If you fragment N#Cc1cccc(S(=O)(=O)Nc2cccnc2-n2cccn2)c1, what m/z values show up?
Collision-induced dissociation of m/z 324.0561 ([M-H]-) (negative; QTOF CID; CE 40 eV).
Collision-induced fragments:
peak 102.034 100
peak 118.033 31
peak 131.049 4
peak 132.057 82
peak 157.052 78
peak 159.068 88
peak 165.045 6
peak 165.997 34
peak 192.056 23
peak 217.052 2
peak 219.067 16
peak 230.072 3
peak 231.066 4
peak 232.074 5
peak 233.083 31
peak 256.019 3
peak 258.078 9
peak 260.093 10
peak 324.056 38
CCS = 169.0
